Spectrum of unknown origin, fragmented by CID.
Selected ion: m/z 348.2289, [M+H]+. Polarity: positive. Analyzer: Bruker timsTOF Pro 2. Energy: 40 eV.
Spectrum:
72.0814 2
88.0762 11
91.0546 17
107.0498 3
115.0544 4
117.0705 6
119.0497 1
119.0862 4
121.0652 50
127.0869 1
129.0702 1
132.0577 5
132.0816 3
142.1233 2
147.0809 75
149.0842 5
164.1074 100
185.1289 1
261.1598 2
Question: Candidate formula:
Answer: C19H29N3O3
Question: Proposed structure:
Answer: COc1ccc(C2CC2NC(=O)NCC(C)(C)N2CCOCC2)cc1
Question: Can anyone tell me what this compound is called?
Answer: 3-[2-(4-methoxyphenyl)cyclopropyl]-1-[2-methyl-2-(morpholin-4-yl)propyl]urea
